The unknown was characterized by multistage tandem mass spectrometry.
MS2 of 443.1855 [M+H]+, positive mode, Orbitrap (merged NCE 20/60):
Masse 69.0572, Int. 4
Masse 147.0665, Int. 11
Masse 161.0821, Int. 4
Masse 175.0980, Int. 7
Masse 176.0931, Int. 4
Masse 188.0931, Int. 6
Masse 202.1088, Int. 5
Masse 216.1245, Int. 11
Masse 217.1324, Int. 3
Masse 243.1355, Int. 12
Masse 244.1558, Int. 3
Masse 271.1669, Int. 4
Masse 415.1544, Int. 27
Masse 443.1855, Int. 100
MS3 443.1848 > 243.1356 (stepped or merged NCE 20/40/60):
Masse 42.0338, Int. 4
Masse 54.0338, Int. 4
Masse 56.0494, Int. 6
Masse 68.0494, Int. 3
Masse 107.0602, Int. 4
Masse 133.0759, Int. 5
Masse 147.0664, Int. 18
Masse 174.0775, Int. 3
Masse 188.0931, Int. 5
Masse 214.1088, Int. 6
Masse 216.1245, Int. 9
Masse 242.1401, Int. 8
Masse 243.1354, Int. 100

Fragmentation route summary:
C21H27N6O3S+ -(C9H12O3S)-> C12H15N6+
Provide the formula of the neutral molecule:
C21H26N6O3S
Report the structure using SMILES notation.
COc1ccccc1S(=O)(=O)N1CCCN(c2ccc3nnc(C4CCC4)n3n2)CC1
